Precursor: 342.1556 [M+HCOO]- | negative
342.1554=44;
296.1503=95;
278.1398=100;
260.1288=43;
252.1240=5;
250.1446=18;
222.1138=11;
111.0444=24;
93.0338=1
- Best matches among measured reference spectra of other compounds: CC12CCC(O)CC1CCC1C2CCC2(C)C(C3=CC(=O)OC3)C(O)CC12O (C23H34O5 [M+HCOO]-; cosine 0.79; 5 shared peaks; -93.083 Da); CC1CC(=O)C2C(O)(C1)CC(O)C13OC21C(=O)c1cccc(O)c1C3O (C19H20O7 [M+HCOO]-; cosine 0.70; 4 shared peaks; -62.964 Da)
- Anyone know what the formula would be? C15H23NO5
- Major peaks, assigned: 296.1503 C15H22NO5-; 278.1398 C15H20NO4-; 260.1288 C15H18NO3-; 252.1240 C13H18NO4-; 250.1446 C14H20NO3-; 222.1138 C12H16NO3-; 111.0444 C6H7O2-
- Elucidated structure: CC1(C)C(NC(=O)C2=CC(O)C(O)C(O)C2)C2CCOC21
- Which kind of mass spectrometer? Bruker timsTOF Pro 2
- CE: 20 eV
- CCS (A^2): 180.3
